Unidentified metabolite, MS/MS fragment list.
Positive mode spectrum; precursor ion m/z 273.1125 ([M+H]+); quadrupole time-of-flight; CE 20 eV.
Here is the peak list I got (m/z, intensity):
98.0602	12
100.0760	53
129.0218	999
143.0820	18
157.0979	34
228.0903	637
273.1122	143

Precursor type [M+H]+; M(neutral) = 273.1125 - 1.0073 = 272.1052 Da.
Within 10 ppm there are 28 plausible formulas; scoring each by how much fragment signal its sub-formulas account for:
C11H17ClN4O2 +4.5 ppm, 100%
C10H17N4O3P +5.1 ppm, 100%
C9H13FN6O3 +7.0 ppm, 100%
The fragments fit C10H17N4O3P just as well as C11H17ClN4O2, but the true formula is C11H17ClN4O2 (+4.5 ppm, RDBE 5).
Annotated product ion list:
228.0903 C10H15ClN3O+, loss of formamide (or NH3 + CO) (CH3NO)
157.0979 C7H13N2O2+, loss of C4H5ClN2
129.0218 C5H6ClN2+, loss of C6H12N2O2
100.0760 C5H10NO+, loss of C6H8ClN3O
For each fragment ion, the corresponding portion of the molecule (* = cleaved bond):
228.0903 *C1CC(OC)CN1Cc1c(Cl)cnn1C
157.0979 *CN1CC(OC)CC1C(N)=O
129.0218 *Cc1c(Cl)cnn1C
100.0760 *C1CC(OC)CN1*
Conclusion: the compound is COC1CC(C(N)=O)N(Cc2c(Cl)cnn2C)C1, formula C11H17ClN4O2.
